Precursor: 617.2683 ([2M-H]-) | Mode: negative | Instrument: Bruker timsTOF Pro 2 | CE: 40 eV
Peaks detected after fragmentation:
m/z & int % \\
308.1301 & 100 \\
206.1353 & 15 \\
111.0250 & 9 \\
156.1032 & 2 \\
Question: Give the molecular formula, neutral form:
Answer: C16H20FNO4
Question: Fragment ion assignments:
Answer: 308.1301 C16H19FNO4-; 206.1353 C13H17FN-; 111.0250 C6H4FO-
Question: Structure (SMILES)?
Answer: O=C(O)CC1CCCN(C(=O)COc2cccc(F)c2)CC1
